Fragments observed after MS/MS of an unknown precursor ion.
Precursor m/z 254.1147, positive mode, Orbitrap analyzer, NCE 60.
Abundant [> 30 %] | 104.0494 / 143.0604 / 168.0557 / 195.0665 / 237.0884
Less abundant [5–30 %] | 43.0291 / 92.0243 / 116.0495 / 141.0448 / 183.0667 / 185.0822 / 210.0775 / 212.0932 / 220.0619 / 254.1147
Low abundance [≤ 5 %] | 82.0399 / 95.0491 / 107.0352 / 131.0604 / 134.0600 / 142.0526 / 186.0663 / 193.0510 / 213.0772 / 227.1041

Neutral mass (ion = [M+H]+): 254.1147 - 1.0073 = 253.1074 Da.
5 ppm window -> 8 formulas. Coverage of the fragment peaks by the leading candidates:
C8H16FN3O5 +0.1 ppm, 39%
C12H11N7 -0.7 ppm, 96%
C14H14F3N -1.6 ppm, 43%
Most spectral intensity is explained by C12H11N7; it sits at -0.7 ppm with RDBE 11.
Formulas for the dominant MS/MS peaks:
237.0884 C12H9N6+, loss of ammonia (H3N)
220.0619 C12H6N5+, loss of H6N2
Identified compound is triamterene; C12H11N7; Nc1nc(N)c2nc(-c3ccccc3)c(N)nc2n1
Compound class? Organoheterocyclic compounds / Pteridines and derivatives
